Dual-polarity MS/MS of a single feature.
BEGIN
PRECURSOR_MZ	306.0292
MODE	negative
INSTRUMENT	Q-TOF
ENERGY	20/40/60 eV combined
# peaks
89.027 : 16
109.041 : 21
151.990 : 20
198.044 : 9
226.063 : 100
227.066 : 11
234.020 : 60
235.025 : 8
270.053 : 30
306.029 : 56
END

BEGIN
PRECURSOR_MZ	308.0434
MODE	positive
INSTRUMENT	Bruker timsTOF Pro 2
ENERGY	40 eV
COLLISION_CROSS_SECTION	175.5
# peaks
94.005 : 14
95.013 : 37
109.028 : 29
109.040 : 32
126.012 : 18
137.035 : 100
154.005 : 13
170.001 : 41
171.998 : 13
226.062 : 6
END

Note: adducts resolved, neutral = 307.0365 from 306.0292 as [M-H]-, 307.0361 from 308.0434 as [M+H]+.
Formula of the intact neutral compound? C13H10ClN3O4. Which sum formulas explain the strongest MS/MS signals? from the [M+H]+ precursor, 170.001 C7H5ClNO2+, 154.005 C7H5ClNO+, 137.035 C6H5N2O2+, 126.012 C6H5ClN+, 109.040 C5H5N2O+. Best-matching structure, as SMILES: Cn1nc(C(=O)Nc2cc(C(=O)O)ccc2Cl)ccc1=O. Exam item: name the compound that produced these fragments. 4-chloro-3-(1-methyl-6-oxo-1,6-dihydropyridazine-3-amido)benzoic acid.
